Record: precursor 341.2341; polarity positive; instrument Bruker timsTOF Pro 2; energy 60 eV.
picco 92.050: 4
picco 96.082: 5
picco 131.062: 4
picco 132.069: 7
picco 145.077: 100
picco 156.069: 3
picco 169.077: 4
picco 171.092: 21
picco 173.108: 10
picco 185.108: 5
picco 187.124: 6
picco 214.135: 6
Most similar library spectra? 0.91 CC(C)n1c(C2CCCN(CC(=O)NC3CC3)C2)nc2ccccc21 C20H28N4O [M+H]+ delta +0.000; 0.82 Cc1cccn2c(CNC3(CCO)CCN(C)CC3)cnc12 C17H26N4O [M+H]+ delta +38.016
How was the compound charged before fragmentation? [M+H]+
Candidate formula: C20H28N4O
Double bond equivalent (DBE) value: 9
Write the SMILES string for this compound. C=CCNC(=O)CN1CCCC(c2nc3ccccc3n2C(C)C)C1
